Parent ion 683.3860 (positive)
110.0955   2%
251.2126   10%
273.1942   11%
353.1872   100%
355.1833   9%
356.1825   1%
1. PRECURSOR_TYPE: [2M+Na]+
2. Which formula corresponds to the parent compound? C16H30N2O3S
3. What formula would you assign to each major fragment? 353.1872 C16H30N2NaO3S+, 273.1942 C15H26N2NaO+, 251.2126 C15H27N2O+
4. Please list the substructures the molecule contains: amide; sulfone; tertiary amine; piperidine
5. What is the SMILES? CC1CC(C)CN(C(=O)CN(C)C2CCCC2S(C)(=O)=O)C1
6. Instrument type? Bruker timsTOF Pro 2
7. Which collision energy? 60 eV
8. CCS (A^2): 255.7
